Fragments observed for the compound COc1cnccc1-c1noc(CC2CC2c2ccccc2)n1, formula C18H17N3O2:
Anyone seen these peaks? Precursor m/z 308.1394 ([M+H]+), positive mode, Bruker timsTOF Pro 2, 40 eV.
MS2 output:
151.051 100%
135.054 78%
120.045 49%
121.041 46% C6H5N2O+
136.052 23% C6H6N3O+
191.069 17% C9H9N3O2+
150.067 15% C7H8N3O+
308.140 13% C18H18N3O2+
93.045 8% C5H5N2+
91.055 7% C7H7+
95.037 4% C5H5NO+
131.086 3% C10H11+
108.046 3% C6H6NO+
204.077 3% C10H10N3O2+
94.029 3% C5H4NO+
80.050 3% C5H6N+
CCS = 181.3
